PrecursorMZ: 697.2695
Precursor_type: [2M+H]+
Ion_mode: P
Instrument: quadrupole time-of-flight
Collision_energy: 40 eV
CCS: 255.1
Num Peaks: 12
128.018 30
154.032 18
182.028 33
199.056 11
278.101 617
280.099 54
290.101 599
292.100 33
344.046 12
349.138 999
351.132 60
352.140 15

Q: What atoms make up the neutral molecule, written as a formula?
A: C18H21FN2O2S
Q: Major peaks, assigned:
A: 290.101 C16H17FNOS+, 278.101 C15H17FNOS+, 182.028 C8H8NO2S+
Q: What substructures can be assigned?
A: amide; benzene ring; thiophene; aryl fluoride
Q: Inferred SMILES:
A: CC(=O)NCc1ccc(C(=O)NCC(C)(C)c2ccc(F)cc2)s1
